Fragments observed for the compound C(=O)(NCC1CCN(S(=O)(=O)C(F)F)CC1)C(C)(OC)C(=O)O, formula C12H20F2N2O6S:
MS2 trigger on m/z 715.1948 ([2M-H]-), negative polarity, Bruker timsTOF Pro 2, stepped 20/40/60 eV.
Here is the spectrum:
ProductMz: 167.1195, 183.1138, 199.1453, 229.1360, 263.1071, 357.0937
Int.: 2, 5, 100, 5, 23, 74
ion: C9H15N2O-, C9H15N2O2-, C10H19N2O2-, -, C10H19N2O4S-, C12H19F2N2O6S-
CCS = 239.2
